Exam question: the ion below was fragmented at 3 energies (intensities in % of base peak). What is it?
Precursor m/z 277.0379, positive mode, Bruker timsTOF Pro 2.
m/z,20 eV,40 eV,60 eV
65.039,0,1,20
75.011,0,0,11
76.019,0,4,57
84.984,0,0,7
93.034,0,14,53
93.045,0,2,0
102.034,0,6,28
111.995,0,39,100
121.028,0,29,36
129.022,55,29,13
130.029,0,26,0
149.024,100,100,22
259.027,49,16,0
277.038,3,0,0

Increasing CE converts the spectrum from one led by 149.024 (C8H5O3+) to one led by 111.995 (C5H3ClN+).
Adduct: [M+H]+
Fragments: 259.027 C13H8ClN2O2+, 149.024 C8H5O3+, 130.029 C8H4NO+, 129.022 C5H6ClN2+, 121.028 C7H5O2+, 111.995 C5H3ClN+, 102.034 C7H4N+, 93.034 C6H5O+
Formula: C13H9ClN2O3
Smiles: O=C(O)c1ccccc1C(=O)Nc1ccc(Cl)cn1
